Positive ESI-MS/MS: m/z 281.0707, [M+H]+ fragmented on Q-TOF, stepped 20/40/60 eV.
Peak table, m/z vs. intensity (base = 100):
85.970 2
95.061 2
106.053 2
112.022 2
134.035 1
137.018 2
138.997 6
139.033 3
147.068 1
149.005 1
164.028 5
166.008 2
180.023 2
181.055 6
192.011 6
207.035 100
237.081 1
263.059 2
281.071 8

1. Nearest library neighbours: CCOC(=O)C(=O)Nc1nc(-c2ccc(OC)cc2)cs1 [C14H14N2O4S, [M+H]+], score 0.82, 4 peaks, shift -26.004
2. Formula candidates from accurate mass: C19H8N2O (-0.9 ppm), C11H12N4O3S (+1.5 ppm), C8H13FN4O4S (-2.6 ppm); 42 CHNOPSFCl formulas within 10 ppm
3. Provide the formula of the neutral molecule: C11H12N4O3S
4. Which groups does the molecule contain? carboxylic acid; amide; pyrazole; thiazole
5. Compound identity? 2-methyl-2-{[4-(1-methyl-1H-pyrazol-4-yl)-1,3-thiazol-2-yl]carbamoyl}acetic acid
6. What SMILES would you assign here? CC(C(=O)O)C(=O)Nc1nc(-c2cnn(C)c2)cs1
